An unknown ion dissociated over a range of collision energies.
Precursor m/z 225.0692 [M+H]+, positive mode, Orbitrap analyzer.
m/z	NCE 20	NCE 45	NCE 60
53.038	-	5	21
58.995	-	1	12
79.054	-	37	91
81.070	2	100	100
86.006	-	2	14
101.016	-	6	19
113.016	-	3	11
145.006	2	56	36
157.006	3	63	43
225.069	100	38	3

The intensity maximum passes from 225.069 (C10H13N2O2S+) at low energy to 81.070 (C6H9+) at high energy.
Question: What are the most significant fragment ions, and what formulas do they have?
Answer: 157.006 C5H5N2O2S+; 145.006 C4H5N2O2S+; 113.016 C4H5N2S+; 101.016 C3H5N2S+; 86.006 C3H4NS+; 81.070 C6H9+; 79.054 C6H7+; 53.038 C4H5+
Question: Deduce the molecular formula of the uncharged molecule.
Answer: C10H12N2O2S
Question: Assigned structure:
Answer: n1cc(C(=O)O)sc1N1CC2CCC1C2
